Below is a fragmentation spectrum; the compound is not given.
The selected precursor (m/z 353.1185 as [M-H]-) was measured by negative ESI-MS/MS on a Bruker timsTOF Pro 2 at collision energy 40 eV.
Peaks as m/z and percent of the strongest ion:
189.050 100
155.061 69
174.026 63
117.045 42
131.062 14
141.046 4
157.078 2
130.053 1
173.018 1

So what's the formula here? C17H18N6OS. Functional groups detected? urea; pyridine; thiophene. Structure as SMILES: n1cnn2c1CCC(NC(=O)Nc1cccnc1-c1csc(C)c1)C2.
